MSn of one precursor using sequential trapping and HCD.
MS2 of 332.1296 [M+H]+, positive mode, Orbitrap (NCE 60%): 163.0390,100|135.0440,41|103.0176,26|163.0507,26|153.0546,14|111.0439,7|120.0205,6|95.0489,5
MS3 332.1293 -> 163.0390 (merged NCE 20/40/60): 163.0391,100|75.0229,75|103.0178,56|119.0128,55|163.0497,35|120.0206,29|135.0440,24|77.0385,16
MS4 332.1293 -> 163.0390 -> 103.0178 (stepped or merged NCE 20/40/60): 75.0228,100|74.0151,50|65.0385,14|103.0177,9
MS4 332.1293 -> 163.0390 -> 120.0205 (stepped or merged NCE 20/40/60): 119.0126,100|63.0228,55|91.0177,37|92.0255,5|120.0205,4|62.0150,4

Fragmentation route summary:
C18H19FNO4+ -(C9H12FNO)-> C9H7O3+ -(C2H4O2)-> C7H3O+
C18H19FNO4+ -(C9H12FNO)-> C9H7O3+ -(C2H3O)-> C7H4O2+
Q: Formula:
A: C18H18FNO4
Q: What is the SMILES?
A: COC(=O)c1ccc(C(=O)NCC(OC)c2cccc(F)c2)cc1
